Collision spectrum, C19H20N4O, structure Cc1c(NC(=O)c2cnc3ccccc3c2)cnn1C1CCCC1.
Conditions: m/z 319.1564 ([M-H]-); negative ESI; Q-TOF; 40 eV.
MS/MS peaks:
strong (>30%): 122.036 [C5H4N3O-] 128.051 [C9H6N-]
medium (5-30%): 250.087 [C14H10N4O-] 251.095 [C14H11N4O-]
Collision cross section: 187.9
